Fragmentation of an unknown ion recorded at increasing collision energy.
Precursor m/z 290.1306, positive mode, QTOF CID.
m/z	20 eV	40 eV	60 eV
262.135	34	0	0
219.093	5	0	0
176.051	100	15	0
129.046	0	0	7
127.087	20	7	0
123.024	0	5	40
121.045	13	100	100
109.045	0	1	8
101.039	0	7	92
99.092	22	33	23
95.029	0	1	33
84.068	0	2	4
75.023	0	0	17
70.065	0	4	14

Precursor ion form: [M+H]+
Candidate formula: C15H16FN3O2
Which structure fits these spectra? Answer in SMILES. CC1C(=O)NCCN1Cc1ncc(-c2cccc(F)c2)o1
